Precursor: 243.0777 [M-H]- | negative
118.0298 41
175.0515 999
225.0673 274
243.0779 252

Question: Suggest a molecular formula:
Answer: C13H12N2O3
Question: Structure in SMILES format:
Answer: CNC(=O)c1ccccc1NC(=O)c1ccco1
Question: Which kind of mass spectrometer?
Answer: Bruker timsTOF Pro 2
Question: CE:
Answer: 20 eV
Question: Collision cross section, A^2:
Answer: 152.5
